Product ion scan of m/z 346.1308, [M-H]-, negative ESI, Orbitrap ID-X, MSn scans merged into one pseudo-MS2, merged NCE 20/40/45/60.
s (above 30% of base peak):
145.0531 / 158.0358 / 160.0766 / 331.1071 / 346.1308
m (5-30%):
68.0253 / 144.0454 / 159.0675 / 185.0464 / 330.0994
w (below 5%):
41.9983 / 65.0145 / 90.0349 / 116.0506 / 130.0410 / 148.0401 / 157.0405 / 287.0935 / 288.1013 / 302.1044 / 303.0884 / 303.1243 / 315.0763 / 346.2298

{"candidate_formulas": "C19H17N5O2 (-0.4 ppm), C11H19ClFN9O (-1.3 ppm), C14H20F3N5S (-3.1 ppm), C15H26Cl2F3N (-3.9 ppm), C16H23F2NO3S (+4.0 ppm); 32 CHNOPSFCl formulas within 5 ppm", "formula": "C19H17N5O2", "fragments": "331.1071 C18H13N5O2-, 330.0994 C18H12N5O2-, 160.0766 C10H10NO-, 159.0675 C8H7N4-, 145.0531 C9H7NO-", "groups": "amide, lactam, benzene ring", "smiles": "CC1(C)C(=O)Nc2ccc(C(=O)Nc3ccc(-n4cnnc4)cc3)cc21"}
